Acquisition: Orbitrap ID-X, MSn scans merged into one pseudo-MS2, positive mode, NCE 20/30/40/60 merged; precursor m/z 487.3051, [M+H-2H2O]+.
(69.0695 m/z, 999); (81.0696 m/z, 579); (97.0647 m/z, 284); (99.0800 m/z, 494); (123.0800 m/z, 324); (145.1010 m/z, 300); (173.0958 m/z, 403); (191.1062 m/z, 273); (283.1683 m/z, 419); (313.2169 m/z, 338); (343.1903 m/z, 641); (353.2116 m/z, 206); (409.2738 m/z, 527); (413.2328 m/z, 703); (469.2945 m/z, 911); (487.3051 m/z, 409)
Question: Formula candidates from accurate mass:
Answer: C29H45F2N2O2P (+0.5 ppm), C29H46O8 (-0.6 ppm), C28H41F3N4O2 (+1.5 ppm); 70 CHNOPSFCl formulas within 5 ppm
Question: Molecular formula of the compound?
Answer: C29H46O8
Question: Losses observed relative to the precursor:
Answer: H2O (water) to 469.2945
Question: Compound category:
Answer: Steroids and steroid derivatives
Question: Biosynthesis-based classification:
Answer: Terpenoids; Steroids
Question: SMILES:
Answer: CC(=O)OC1CC2(C)C(CC1O)C(=O)C=C1C2CCC2(C)C(C(C)(O)C(O)CCC(C)(C)O)CCC12O
Question: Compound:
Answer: 2-O-Acetyl-20-hydroxyecdysone
Question: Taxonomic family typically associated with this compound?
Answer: Asteraceae
